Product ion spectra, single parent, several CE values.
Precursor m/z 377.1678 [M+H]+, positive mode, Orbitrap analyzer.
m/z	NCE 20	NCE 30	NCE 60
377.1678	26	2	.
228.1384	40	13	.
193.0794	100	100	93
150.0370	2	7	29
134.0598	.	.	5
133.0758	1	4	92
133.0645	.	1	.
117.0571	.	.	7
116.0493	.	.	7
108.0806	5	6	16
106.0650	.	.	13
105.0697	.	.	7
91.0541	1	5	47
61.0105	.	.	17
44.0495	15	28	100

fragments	193.0794 C10H13N2S+; 150.0370 C8H8NS+; 133.0758 C8H9N2+; 108.0806 C7H10N+; 106.0650 C7H8N+; 91.0541 C7H7+
formula	C23H24N2OS
smiles	c1(OCCN=C(S)Nc2ccccc2C)ccccc1Cc1ccccc1
